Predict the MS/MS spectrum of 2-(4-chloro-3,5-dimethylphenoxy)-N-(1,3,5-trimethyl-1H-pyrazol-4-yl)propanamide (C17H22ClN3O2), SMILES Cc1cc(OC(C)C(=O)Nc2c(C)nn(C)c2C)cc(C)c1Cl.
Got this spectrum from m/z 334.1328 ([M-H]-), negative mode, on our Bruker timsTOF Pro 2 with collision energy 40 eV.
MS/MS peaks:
mz,intensity,formula
262.111,11,C14H17ClN3-
247.088,17,
185.108,3,
155.027,100,C8H8ClO-
Collision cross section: 185.3
